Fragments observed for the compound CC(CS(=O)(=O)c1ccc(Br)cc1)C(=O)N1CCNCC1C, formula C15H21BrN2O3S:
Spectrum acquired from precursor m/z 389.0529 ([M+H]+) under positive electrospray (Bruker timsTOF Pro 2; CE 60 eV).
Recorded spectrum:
Abundant: [202.917 [C6H4BrOS+]	174.921 [C5H4BrS+]	96.003 [C5H4S+]	154.950 [C6H4Br+]]
Less abundant: [101.107 [C5H13N2+]	112.075 [C6H10NO+]]
Low abundance: [130.951	123.999 [C6H4OS+]	108.080 [C7H10N+]	158.944]
CCS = 182.8
